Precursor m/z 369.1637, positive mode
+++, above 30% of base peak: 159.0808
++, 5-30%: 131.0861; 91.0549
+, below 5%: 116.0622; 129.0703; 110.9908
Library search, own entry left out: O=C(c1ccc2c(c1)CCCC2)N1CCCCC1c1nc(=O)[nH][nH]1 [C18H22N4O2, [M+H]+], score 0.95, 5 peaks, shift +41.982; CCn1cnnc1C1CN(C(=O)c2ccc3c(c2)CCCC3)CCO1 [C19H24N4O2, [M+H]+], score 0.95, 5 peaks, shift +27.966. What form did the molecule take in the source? [M+H]+. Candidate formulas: C21H24N2O2S (+1.6 ppm), C17H24N2O7 (-5.2 ppm), C19H23F3N2S (+8.2 ppm), C20H23F3O3 (-9.5 ppm); 85 CHNOPSFCl formulas within 10 ppm. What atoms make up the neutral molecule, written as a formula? C21H24N2O2S. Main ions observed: 159.0808 C11H11O+; 131.0861 C10H11+; 91.0549 C7H7+. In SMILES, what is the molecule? O=C(c1ccc2c(c1)CCCC2)N1CCCN(C(=O)c2cccs2)CC1. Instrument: Bruker timsTOF Pro 2. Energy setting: 40 eV. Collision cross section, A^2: 187.4.
